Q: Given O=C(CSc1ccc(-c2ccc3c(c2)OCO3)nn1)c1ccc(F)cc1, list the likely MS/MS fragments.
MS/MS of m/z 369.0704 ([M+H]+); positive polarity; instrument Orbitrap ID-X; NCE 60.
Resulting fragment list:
strong (>30%): 109.0448 [C7H6F+] 123.0241 [C7H4FO+] 232.0301 [C11H8N2O2S+]
medium (5-30%): 113.0397 123.0347 143.0603 [C9H7N2+] 146.0186 146.0362 159.0440 187.0325 [C10H7N2S+] 199.0501 [C11H7N2O2+] 201.0658 [C11H9N2O2+] 203.0161 205.0192 245.0379 [C12H9N2O2S+] 246.0456 [C12H10N2O2S+]
weak (<5%): 99.0137 171.0553 [C10H7N2O+] 204.0246 231.0222 [C11H7N2O2S+]
